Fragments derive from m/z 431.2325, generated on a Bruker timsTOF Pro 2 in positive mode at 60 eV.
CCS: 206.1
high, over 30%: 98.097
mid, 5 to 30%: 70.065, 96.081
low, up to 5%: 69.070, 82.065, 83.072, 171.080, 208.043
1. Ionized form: [M+H]+
2. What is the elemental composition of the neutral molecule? C22H31ClN6O
3. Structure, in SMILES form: Cc1cc(C)n(-c2ccc(Cl)c(C(=O)N(C)C3CCN(C4CCN(C)CC4)C3)n2)n1
